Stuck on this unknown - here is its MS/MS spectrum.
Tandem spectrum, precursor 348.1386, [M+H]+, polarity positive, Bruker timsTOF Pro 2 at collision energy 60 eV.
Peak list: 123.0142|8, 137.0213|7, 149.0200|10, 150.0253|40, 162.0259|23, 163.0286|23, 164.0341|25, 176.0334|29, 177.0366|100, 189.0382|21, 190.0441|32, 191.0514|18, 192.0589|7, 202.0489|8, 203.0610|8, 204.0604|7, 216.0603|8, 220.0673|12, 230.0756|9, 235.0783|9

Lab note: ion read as [M+H]+, so M = 348.1386 - 1.0073 = 347.1313 Da.
Within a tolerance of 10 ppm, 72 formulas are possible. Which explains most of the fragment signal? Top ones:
C10H27ClN5O2PS +0.5 ppm, 69%
C10H21N9OS2 +0.8 ppm, 58%
C17H21N3O3S +2.8 ppm, 71%
C15H18FN7S -4.4 ppm, 60%
C12H22ClN7OS +5.2 ppm, 69%
Fragment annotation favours C17H21N3O3S, with a +2.8 ppm error and RDBE of 9.
Interpretation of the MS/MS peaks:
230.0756 C12H12N3S+, loss of C5H10O3
220.0673 C11H12N2OS+, loss of C6H10NO2
216.0603 C11H10N3S+, loss of C6H12O3
192.0589 C9H10N3S+, loss of C8H12O3
190.0441 C9H8N3S+, loss of C8H14O3
162.0259 C8H6N2S+, loss of C9H16NO3
150.0253 C7H6N2S+, loss of C10H16NO3
Assign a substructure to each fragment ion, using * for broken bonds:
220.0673 *c1ccc2nc(N3CCOCC3)sc2c1
150.0253 *Nc1ccc2nc(*)sc2c1
Everything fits methyl 2-cyclopropyl-2-{[2-(morpholin-4-yl)-1,3-benzothiazol-6-yl]amino}acetate, C17H21N3O3S, SMILES COC(=O)C(Nc1ccc2nc(N3CCOCC3)sc2c1)C1CC1.
The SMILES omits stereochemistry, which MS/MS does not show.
